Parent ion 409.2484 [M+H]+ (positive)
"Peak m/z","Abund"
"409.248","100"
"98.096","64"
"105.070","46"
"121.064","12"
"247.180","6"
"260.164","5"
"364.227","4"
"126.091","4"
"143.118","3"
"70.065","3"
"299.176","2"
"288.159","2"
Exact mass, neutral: 408.2413. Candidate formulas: C25H32N2O3 (-0.4 ppm), C20H33ClN6O (+1.7 ppm), C18H32N8OS (-2.1 ppm); 29 CHNOPSFCl formulas within 5 ppm. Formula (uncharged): C25H32N2O3. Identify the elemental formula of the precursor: C25H33N2O3+. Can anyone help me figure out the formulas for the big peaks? 260.164 C16H22NO2+; 247.180 C15H23N2O+; 121.064 C8H9O+; 105.070 C8H9+; 98.096 C6H12N+. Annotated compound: 1-[3-(4-METHOXYPHENYL)PROPANOYL]-3-METHYL-N-[(2-METHYLPHENYL)METHYL]PIPERIDINE-3-CARBOXAMIDE. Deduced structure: N1(C(=O)CCc2ccc(OC)cc2)CCCC(C)(C(=O)NCc2ccccc2C)C1. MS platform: Orbitrap ID-X. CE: NCE 15/20/30/60 merged.
